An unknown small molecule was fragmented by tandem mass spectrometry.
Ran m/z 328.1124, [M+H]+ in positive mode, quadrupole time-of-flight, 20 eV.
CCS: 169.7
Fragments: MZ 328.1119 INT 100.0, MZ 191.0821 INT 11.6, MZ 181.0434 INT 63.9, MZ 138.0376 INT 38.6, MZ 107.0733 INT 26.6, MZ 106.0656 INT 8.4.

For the [M+H]+ case the neutral comes to 328.1124 - 1.0073 = 327.1051 Da.
Formula: C17H17N3O2S, +3.0 ppm, RDBE 11 (one of 58 candidates at 10 ppm).
Fragment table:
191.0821 C10H11N2O2+, loss of C7H7NS
181.0434 C8H9N2OS+, loss of C9H9NO
138.0376 C7H8NS+, loss of C10H10N2O2
107.0733 C7H9N+, loss of C10H9N2O2S
106.0656 C7H8N+, loss of C10H10N2O2S
Structural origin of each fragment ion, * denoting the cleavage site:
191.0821 *c1nnc(Cc2cccc(OC)c2)o1
138.0376 *SCc1cncc(C)c1
107.0733 *Cc1cncc(C)c1
106.0656 *Cc1cncc(C)c1
Taken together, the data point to COc1cccc(Cc2nnc(SCc3cncc(C)c3)o2)c1 (C17H17N3O2S).
